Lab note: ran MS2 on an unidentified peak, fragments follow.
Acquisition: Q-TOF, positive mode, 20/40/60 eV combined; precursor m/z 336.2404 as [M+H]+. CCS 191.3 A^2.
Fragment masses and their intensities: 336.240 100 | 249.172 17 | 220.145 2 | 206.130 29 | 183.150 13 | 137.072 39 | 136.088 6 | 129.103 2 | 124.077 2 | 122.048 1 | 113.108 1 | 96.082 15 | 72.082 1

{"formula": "C17H29N5O2", "groups": "amide; tertiary amine; piperidine; pyrazole", "name": "5-(propan-2-yl)-N-{1-[(propylcarbamoyl)methyl]piperidin-4-yl}-1H-pyrazole-3-carboxamide", "smiles": "CCCNC(=O)CN1CCC(NC(=O)c2cc(C(C)C)[nH]n2)CC1"}
